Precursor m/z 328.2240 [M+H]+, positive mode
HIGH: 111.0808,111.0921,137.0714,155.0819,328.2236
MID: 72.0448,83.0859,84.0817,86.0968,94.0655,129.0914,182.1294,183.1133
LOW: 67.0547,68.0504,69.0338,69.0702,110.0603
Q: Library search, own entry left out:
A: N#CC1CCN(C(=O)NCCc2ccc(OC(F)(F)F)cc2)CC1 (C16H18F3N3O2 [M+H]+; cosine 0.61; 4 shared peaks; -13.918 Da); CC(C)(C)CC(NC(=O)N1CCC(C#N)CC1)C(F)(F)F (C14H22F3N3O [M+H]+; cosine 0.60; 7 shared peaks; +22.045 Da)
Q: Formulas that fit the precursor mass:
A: C16H29N3O4 (+2.8 ppm), C14H26FN7O (-4.8 ppm), C9H26FN9O3 (+7.5 ppm), C21H29NO2 (-9.5 ppm); 18 CHNOPSFCl formulas within 10 ppm
Q: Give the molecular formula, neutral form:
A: C16H29N3O4
Q: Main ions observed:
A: 182.1294 C9H16N3O+; 155.0819 C7H11N2O2+; 137.0714 C7H9N2O+; 111.0921 C6H11N2+; 111.0808 C7H11O+; 94.0655 C6H8N+; 86.0968 C5H12N+; 72.0448 C3H6NO+
Q: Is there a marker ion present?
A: 84.0817 = tetrahydropyridinium (piperidine type)
Q: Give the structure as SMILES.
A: C(CC)(CC)(CC(=O)O)NC(=O)C1CCN(C(=O)N(C)C)CC1
Q: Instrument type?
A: Bruker timsTOF Pro 2
Q: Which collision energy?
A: stepped 20/40/60 eV
Q: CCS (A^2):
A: 174.7
